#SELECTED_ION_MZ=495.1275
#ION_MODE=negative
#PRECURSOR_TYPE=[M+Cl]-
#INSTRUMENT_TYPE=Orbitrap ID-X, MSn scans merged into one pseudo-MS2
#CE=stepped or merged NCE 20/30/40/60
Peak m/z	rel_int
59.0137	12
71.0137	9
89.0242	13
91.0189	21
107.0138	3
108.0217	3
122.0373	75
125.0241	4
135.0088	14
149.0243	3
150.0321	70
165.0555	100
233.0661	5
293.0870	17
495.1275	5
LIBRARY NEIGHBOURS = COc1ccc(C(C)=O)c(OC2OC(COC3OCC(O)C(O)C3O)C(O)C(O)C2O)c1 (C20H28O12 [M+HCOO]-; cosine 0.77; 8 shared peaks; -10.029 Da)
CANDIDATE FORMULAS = C20H28O12 (0.0 ppm), C22H25FN4O4S (+0.1 ppm), C20H27F2N2O6P (+1.3 ppm), C21H32O7S2 (-1.8 ppm), C24H26ClF5O (-2.5 ppm); 147 CHNOPSFCl formulas within 5 ppm
FORMULA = C20H28O12
FRAGMENTS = 293.0870 C11H17O9-, 165.0555 C9H9O3-, 150.0321 C8H6O3-, 122.0373 C7H6O2-, 91.0189 C6H3O-
DIAGNOSTIC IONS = 59.0137 = acetate or sugar cross-ring ion
CLASS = Organic oxygen compounds / Organooxygen compounds
NP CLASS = Polyketides; Phloroglucinols; Acyl phloroglucinols
SMILES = COc1ccc(C(C)=O)c(OC2OC(COC3OCC(O)(CO)C3O)C(O)C(O)C2O)c1
NAME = Apiopaeonoside
REPORTED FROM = Paeonia suffruticosa
